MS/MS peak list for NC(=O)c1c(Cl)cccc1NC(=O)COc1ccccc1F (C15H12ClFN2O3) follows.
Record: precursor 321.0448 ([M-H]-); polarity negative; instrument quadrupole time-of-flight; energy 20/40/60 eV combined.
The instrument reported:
91.019 5
111.025 100
126.011 3
202.043 4
209.012 8
220.034 18
230.038 56
258.033 5
278.039 17
303.035 5
321.045 24
